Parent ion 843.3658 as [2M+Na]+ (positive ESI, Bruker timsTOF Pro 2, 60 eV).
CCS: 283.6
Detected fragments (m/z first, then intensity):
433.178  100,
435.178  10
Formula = C20H30N2O5S
